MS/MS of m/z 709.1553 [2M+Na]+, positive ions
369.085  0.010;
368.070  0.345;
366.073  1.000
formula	C16H14ClN5O2
instrument	Bruker timsTOF Pro 2
collision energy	stepped 20/40/60 eV
ccs	269.5
